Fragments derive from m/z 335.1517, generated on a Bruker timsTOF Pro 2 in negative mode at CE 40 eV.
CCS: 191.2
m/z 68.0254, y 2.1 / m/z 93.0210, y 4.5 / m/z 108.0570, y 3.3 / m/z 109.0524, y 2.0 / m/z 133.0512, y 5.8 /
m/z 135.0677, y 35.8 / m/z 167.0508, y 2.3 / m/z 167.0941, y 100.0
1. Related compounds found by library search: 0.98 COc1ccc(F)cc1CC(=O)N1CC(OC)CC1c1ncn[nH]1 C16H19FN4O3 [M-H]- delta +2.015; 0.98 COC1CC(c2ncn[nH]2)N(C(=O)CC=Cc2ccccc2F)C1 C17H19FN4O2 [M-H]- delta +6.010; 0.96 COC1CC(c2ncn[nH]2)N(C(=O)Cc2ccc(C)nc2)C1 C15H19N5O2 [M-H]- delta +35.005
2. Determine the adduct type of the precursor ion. [M-H]-
3. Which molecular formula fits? C19H20N4O2
4. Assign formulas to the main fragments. 167.0941 C7H11N4O-; 135.0677 C6H7N4-; 133.0512 C6H5N4-
5. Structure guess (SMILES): COC1CC(c2ncn[nH]2)N(C(=O)Cc2cccc3ccccc23)C1
